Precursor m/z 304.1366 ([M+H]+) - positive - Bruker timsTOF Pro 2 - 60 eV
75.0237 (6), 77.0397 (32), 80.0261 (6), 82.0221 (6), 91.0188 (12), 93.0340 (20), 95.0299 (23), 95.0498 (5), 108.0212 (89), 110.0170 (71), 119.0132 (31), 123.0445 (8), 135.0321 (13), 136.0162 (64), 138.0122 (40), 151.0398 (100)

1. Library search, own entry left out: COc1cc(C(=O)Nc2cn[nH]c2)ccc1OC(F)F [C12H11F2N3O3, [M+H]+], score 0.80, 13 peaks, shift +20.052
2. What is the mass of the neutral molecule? 303.1282
3. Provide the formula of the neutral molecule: C14H19F2NO4
4. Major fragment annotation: 123.0445 C7H7O2+, 119.0132 C7H3O2+, 93.0340 C6H5O+
5. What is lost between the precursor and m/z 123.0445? C7H13F2NO2
6. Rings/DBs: 5
7. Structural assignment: COc1cccc(C(=O)NC(CO)C(C)C)c1OC(F)F
